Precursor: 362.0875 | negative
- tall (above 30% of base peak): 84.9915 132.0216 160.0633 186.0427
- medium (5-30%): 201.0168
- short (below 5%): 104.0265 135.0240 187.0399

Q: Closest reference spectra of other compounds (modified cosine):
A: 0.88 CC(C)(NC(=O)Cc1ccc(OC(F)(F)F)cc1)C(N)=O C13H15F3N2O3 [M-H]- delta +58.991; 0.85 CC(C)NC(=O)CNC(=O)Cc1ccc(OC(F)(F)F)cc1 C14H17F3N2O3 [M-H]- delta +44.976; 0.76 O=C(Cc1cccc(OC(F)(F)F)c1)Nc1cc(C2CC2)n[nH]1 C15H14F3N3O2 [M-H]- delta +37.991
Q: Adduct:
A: [M-H]-
Q: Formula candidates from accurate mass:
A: C16H12F3N5O2 (+1.3 ppm), C18H21NO3S2 (-4.2 ppm), C10H19F2N3O7S (+9.9 ppm); 108 CHNOPSFCl formulas within 10 ppm
Q: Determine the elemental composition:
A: C16H12F3N5O2
Q: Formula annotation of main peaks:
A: 201.0168 C9H4F3O2-; 186.0427 C8H4N5O-; 160.0633 C7H6N5-; 84.9915 CF3O-
Q: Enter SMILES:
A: c1(-c2ccccn2)nnc(NC(=O)Cc2ccc(OC(F)(F)F)cc2)[nH]1
Q: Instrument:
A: Bruker timsTOF Pro 2
Q: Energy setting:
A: 60 eV
Q: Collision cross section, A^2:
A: 187.6
